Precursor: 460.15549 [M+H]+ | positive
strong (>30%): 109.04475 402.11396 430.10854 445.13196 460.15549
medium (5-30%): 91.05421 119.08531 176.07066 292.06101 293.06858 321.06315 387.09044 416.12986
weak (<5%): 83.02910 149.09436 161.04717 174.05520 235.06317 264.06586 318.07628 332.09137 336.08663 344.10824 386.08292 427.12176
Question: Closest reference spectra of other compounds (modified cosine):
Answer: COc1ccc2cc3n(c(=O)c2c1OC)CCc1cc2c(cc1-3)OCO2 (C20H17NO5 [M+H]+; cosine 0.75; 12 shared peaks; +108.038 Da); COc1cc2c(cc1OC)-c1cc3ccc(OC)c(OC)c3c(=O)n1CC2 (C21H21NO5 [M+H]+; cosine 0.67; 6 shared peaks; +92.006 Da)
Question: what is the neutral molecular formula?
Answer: C27H22FNO5
Question: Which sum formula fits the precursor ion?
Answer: C27H23FNO5+
Question: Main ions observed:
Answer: 445.13196 C26H20FNO5+, 430.10854 C25H17FNO5+, 402.11396 C24H17FNO4+, 387.09044 C23H14FNO4+, 109.04475 C7H6F+
Question: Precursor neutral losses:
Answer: CH3 (a methyl radical) to 445.13196
Question: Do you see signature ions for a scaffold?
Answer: 109.04475 = fluorobenzyl, 91.05421 = benzyl/tropylium
Question: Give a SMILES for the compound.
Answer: C1Cn2c(c(Cc3ccccc3F)c3ccc(OC)c(OC)c3c2=O)-c2cc3c(cc21)OCO3
Question: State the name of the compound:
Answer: KRN5
Question: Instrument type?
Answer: Orbitrap ID-X, MSn scans merged into one pseudo-MS2
Question: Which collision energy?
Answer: NCE 20/40/45/60 merged
